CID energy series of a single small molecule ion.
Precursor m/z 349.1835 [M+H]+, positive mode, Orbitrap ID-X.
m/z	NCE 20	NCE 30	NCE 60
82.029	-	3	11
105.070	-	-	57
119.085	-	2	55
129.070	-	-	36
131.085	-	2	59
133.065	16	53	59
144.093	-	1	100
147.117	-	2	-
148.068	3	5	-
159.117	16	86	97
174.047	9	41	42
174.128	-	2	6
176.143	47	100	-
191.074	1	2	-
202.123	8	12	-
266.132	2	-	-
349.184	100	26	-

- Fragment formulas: 202.123 C13H16NO+; 176.143 C12H18N+; 174.047 C6H6F2N3O+; 159.117 C12H15+; 131.085 C10H11+; 129.070 C10H9+; 119.085 C9H11+; 105.070 C8H9+
- Deduce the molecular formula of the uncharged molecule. C18H22F2N4O
- Putative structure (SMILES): Cc1cc(C)cc(C2CCN(C(=O)Nc3cnn(CC(F)F)c3)C2)c1
